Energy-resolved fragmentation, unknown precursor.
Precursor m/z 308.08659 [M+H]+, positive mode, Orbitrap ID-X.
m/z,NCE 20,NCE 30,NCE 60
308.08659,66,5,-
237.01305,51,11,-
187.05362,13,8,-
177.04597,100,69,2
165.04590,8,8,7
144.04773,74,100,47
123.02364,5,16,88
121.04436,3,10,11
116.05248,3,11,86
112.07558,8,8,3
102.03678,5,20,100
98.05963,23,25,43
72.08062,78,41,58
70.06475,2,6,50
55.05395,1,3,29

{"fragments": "237.01305 C10H6FN2O2S+; 144.04773 C6H10NOS+; 116.05248 C5H10NS+; 102.03678 C4H8NS+; 98.05963 C5H8NO+; 72.08062 C4H10N+; 70.06475 C4H8N+; 55.05395 C4H7+", "formula": "C14H14FN3O2S", "smiles": "O=C(CSc1nnc(-c2ccccc2F)o1)N1CCCC1"}
